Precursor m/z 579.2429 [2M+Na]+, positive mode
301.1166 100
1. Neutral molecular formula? C14H18N2O4
2. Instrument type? Bruker timsTOF Pro 2
3. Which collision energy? 20 eV
4. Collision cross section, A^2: 235.7
